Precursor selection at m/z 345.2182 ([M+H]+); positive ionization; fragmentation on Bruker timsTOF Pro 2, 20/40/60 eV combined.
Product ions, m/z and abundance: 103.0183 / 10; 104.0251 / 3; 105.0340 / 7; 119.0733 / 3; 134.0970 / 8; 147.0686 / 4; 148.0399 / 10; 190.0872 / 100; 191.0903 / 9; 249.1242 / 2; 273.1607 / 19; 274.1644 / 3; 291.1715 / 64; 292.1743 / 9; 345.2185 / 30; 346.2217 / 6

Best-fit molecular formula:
C20H28N2O3
2D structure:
CC(C)NC(=O)c1ccc(C(=O)N2CCC(OCC3CC3)CC2)cc1
